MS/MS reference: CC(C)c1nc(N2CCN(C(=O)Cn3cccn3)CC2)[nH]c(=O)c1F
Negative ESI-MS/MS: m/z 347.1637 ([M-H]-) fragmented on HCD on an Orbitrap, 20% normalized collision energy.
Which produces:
**Abundant** 347.1627
**Less abundant** 239.1304
**Low abundance** 124.0509
